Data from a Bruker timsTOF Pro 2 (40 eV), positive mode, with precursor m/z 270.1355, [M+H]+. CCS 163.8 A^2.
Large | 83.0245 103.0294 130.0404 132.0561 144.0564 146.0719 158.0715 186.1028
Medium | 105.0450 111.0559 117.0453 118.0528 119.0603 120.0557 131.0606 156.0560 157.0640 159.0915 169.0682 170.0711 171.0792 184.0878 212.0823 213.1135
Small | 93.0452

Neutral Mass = 269.1277
Precursor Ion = C14H16N5O+
Fragments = 186.1028 C11H12N3+, 146.0719 C8H8N3+, 130.0404 C7H4N3+
Formula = C14H15N5O
Rdbe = 10
Groups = aniline nitrogen, nitrile, pyridine, piperidine
Name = 5-[3-(3-methyl-1,2,4-oxadiazol-5-yl)piperidin-1-yl]pyridine-2-carbonitrile
Smiles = Cc1noc(C2CCCN(c3ccc(C#N)nc3)C2)n1
